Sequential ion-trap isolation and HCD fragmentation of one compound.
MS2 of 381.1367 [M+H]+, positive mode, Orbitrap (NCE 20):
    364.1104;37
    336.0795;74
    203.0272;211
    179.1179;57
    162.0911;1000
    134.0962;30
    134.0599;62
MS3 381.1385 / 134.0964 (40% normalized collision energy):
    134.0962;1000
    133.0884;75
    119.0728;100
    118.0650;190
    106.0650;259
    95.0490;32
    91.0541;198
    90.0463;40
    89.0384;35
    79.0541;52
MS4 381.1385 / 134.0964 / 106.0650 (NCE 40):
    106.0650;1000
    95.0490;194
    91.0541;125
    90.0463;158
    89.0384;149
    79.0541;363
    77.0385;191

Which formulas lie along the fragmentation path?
C20H21N4O2S+, minus C11H9N3O2S gives C9H12N+, minus C2H4 gives C7H8N+
Which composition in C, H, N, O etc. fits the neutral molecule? C20H20N4O2S. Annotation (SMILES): CN(C)C(=O)c1ccc(CNC(=O)c2ncsc2Nc2ccccc2)cc1.
